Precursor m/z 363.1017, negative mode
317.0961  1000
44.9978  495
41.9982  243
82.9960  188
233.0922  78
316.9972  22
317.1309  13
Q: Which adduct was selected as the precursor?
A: [M+HCOO]-
Q: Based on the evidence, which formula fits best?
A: C16H18N2O3S
Q: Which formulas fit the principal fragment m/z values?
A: 317.0961 C16H17N2O3S-, 82.9960 C4H3S-, 41.9982 CNO-
Q: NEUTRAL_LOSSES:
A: CH2O2 (formic acid from the adduct) to 317.0961
Q: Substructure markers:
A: 41.9982 = cyanate
Q: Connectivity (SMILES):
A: O=C(NCCNC(=O)c1cccs1)c1cccc(C)c1OC
Q: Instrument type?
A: Orbitrap ID-X
Q: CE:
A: stepped or merged NCE 15/20/60
